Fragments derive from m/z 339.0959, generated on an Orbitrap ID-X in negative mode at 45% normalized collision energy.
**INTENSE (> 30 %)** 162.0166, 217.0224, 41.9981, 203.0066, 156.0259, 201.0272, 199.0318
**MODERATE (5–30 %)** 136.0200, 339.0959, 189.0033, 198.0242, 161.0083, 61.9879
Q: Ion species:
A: [M-H]-
Q: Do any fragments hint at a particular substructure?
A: 41.9981 = cyanate
Q: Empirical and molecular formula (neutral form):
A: C16H15F3N2O3
Q: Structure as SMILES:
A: FC(F)(F)c1cc(C(=O)NCC(C)(O)c2ccccc2)c[nH]c1=O
